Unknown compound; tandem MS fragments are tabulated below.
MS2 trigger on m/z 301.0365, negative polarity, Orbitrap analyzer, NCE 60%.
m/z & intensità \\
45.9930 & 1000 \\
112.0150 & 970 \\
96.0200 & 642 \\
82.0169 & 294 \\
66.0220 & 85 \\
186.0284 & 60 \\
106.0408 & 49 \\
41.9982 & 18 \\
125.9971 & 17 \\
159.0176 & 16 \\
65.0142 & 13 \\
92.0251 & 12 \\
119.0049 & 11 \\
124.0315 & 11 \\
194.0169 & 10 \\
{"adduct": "[M-H]-", "neutral_mass": "302.0438", "fragments": "112.0150 C3H2N3O2-, 106.0408 C5H4N3-, 96.0200 C3H2N3O-, 82.0169 C3H2N2O-, 66.0220 C3H2N2-, 45.9930 NO2-", "formula": "C8H7F5N4O3", "rdbe": "5", "name": "EF-5", "smiles": "O=C(Cn1ccnc1[N+](=O)[O-])NCC(F)(F)C(F)(F)F"}
